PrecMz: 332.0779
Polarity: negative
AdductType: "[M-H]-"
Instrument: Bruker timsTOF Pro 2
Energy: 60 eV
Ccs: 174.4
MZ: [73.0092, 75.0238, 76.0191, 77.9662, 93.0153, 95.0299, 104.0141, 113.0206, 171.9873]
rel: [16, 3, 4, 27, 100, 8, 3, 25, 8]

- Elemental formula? C14H17F2NO4S
- Assigned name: (1r,4r)-4-[(2,6-difluorobenzenesulfonamido)methyl]cyclohexane-1-carboxylic acid
- Which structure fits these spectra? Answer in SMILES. O=C(O)C1CCC(CNS(=O)(=O)c2c(F)cccc2F)CC1
